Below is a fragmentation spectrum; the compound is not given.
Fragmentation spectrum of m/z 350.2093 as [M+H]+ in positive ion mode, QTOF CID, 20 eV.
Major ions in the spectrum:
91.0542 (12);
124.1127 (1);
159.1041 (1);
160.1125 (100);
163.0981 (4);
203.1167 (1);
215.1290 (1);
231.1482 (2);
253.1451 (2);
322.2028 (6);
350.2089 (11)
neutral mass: 349.2015
fragments: 160.1125 C11H14N+, 91.0542 C7H7+
formula: C19H23N7
rdbe: 12
groups: tertiary amine; benzene ring; pyrrolidine
smiles: c1ccc(CN2CCCC2C2CCCN2c2ccc3nnnn3n2)cc1
